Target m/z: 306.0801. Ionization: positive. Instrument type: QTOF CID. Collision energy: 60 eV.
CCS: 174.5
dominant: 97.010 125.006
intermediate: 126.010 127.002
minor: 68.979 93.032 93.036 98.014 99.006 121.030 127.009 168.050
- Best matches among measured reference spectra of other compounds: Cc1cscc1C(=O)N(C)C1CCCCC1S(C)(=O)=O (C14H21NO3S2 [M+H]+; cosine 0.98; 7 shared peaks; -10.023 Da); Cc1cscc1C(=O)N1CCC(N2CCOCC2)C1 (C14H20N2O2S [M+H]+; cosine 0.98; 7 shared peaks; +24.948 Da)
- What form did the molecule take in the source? [M+H]+
- Candidate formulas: C15H15NO4S (+2.1 ppm), C10H10F3N5O3 (-2.5 ppm), C9H18Cl2FN3O3 (+6.2 ppm), C15H12FNO5 (+9.4 ppm); 53 CHNOPSFCl formulas within 10 ppm
- What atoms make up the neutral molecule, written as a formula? C15H15NO4S
- Rings/DBs: 9
- Annotation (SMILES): Cc1cscc1C(=O)NCCOc1ccc(C(=O)O)cc1
